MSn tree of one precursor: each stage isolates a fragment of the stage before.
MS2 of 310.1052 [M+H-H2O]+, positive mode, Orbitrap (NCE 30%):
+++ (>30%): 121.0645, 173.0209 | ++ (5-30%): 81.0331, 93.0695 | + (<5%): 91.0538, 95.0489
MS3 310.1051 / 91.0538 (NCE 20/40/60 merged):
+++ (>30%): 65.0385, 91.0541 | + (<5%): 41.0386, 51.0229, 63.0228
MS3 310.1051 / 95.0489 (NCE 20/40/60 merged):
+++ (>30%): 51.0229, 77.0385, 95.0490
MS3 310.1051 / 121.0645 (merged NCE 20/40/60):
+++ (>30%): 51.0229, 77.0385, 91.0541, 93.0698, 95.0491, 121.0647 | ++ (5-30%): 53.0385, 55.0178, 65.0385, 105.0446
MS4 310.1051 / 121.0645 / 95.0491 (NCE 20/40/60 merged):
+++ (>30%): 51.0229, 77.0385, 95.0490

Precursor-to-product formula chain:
C16H15F3NO2+, minus C9H8F3NO2 gives C7H7+
C16H15F3NO2+, minus C10H8F3NO gives C6H7O+
C16H15F3NO2+, minus C8H6F3NO gives C8H9O+, minus C2H2 gives C6H7O+
1. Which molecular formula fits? C16H16F3NO3
2. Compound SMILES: CC(O)(CNC(=O)c1ccccc1C(F)(F)F)Cc1ccco1
